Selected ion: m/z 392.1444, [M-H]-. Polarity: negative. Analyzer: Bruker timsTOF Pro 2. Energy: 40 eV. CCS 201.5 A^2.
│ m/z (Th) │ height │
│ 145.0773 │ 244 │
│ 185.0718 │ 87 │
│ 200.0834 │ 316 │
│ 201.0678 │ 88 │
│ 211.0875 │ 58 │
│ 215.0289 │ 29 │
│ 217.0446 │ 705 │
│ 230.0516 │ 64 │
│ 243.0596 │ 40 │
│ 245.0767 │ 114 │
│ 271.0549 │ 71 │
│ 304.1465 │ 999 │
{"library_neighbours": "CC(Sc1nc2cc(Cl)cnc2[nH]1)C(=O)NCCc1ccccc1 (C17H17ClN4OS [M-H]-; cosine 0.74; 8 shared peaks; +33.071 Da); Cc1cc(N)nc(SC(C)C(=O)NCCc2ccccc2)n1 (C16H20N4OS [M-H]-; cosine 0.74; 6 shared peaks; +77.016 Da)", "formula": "C22H23N3O2S", "smiles": "Cc1c(-c2ccccc2)[nH]c(SC(C)C(=O)NC(C)c2ccccc2)nc1=O"}
